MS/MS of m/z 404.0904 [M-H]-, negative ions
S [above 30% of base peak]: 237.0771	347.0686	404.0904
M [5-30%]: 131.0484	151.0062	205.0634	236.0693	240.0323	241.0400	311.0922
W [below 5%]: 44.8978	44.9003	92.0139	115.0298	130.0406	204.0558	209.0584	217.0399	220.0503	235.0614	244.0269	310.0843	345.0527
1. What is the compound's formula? C21H16ClN5O2
2. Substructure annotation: amide, ketone, aniline nitrogen, benzene ring, pyridine, imidazole, aryl chloride
3. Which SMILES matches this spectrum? CNC(=O)c1cc(C(=O)c2ccc3nc(Nc4ccc(Cl)cc4)[nH]c3c2)ccn1
4. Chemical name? 4-{2-[(4-CHLOROPHENYL)AMINO]-1H-1,3-BENZODIAZOLE-5-CARBONYL}-N-METHYLPYRIDINE-2-CARBOXAMIDE
5. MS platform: Orbitrap ID-X, MSn scans merged into one pseudo-MS2
6. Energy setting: merged NCE 20/40/60
